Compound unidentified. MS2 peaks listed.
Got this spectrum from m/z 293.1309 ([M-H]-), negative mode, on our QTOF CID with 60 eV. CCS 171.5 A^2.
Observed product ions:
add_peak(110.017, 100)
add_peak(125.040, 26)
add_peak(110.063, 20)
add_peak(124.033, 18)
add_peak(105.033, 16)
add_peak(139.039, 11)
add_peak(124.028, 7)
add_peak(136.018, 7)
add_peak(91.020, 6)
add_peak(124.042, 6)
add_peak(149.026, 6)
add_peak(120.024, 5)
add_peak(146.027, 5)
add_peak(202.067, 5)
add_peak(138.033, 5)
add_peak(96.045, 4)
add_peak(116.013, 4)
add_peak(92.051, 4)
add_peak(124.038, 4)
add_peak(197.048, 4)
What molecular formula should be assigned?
C15H19FN2O3
Notes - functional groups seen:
amide; lactam; methoxy; benzene ring; aryl fluoride
Annotation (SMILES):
COc1cc(F)cc(CNC(=O)C2CC(C)CC(=O)N2)c1
